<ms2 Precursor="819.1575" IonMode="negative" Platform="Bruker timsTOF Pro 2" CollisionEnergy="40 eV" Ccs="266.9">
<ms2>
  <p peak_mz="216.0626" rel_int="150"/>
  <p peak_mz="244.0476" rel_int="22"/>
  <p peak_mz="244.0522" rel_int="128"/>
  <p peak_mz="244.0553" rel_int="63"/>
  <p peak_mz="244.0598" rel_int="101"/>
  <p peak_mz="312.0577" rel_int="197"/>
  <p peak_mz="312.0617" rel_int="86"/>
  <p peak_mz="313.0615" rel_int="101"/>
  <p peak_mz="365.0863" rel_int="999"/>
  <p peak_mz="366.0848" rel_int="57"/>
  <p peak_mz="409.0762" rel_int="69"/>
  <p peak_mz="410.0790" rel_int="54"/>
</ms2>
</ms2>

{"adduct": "[2M-H]-", "formula": "C20H12F2N4O4", "smiles": "O=C1CCC2(C(=O)O)N1c1cc(F)ccc1-c1nc(=O)c(-c3ccc(F)cc3)nn12"}
